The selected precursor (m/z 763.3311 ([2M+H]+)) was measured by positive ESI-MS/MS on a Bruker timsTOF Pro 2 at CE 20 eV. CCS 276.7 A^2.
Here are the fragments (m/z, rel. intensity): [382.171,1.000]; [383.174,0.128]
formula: C20H23N5OS
